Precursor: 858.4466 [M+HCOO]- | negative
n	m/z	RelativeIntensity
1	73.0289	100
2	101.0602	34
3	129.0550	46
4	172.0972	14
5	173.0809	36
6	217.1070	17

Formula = C41H67NO15
Precursor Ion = C42H68NO17-
Class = Carbohydrates and carbohydrate conjugates
Np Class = Polyketides > Macrolides
Groups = ester; lactone; aldehyde; alcohol; methoxy; tertiary amine
Smiles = CCC(=O)OC1CC(=O)OC(C)CC=CC=CC(O)C(C)CC(CC=O)C(OC2OC(C)C(OC3CC(C)(O)C(OC(=O)CC)C(C)O3)C(N(C)C)C2O)C1OC
Name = Midecamycin
Reported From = Streptomyces mycarofaciens, Streptomyces fradiae
Instrument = Orbitrap ID-X
Collision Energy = merged NCE 15/20/60
